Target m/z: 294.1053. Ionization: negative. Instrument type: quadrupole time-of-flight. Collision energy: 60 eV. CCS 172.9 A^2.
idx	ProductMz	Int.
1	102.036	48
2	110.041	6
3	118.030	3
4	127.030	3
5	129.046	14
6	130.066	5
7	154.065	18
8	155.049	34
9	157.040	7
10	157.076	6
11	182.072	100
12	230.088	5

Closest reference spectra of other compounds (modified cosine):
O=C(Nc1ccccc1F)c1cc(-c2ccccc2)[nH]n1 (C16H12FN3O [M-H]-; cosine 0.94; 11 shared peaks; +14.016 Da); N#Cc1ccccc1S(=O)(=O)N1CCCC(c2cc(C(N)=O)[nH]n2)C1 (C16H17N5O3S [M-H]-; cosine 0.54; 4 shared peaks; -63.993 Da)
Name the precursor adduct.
[M-H]-
Which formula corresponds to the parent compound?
C17H14FN3O
Enter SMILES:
Cc1ccc(-c2cc(C(=O)Nc3ccccc3F)[nH]n2)cc1
Chemical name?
N-(2-fluorophenyl)-3-(4-methylphenyl)-1H-pyrazole-5-carboxamide
